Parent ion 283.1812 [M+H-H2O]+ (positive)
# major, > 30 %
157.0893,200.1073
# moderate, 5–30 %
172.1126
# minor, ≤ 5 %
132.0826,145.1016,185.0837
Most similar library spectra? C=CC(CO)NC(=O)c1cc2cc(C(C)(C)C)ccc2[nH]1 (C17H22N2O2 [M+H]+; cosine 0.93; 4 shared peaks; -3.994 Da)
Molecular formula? C18H24N2O2
Equivalents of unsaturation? 8
Give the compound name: 5-tert-butyl-N-[1-(1-hydroxyethyl)cyclopropyl]-1H-indole-2-carboxamide
Give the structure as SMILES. CC(O)C1(NC(=O)c2cc3cc(C(C)(C)C)ccc3[nH]2)CC1
Instrument: Bruker timsTOF Pro 2
Which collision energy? 40 eV
CCS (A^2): 184.6
